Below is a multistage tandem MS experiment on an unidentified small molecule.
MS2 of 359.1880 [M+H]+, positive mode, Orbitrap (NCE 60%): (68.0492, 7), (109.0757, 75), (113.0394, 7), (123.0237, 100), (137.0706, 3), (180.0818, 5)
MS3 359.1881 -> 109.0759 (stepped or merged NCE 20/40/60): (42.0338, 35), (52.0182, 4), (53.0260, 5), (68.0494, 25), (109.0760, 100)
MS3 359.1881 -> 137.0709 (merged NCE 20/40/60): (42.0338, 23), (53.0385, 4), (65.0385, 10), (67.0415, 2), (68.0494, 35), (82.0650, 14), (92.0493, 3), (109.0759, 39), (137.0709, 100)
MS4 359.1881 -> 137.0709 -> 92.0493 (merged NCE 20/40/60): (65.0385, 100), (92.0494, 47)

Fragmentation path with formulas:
C19H24FN4O2+ -(C13H15FN2O2)-> C6H9N2+
C19H24FN4O2+ -(C12H15FN2O)-> C7H9N2O+ -(CH3NO)-> C6H6N+
formula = C19H23FN4O2
smiles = Cc1n[nH]c(C)c1CC(=O)N1CCCN(C(=O)c2ccc(F)cc2)CC1
name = 2-(3,5-dimethyl-1H-pyrazol-4-yl)-1-[4-(4-fluorobenzoyl)-1,4-diazepan-1-yl]ethan-1-one
